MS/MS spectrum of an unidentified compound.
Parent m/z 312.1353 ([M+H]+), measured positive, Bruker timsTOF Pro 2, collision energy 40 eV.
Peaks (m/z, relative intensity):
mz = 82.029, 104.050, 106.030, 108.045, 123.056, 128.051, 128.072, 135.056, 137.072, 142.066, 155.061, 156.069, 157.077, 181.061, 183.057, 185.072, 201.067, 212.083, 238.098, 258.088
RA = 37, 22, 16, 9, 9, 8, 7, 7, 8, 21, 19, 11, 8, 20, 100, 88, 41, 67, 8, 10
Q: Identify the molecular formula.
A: C17H17N3O3
Q: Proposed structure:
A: O=C(O)CN(C(=O)c1cnc(-c2ccccc2)nc1)C1CCC1
Q: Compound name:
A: 2-[N-cyclobutyl-1-(2-phenylpyrimidin-5-yl)formamido]acetic acid
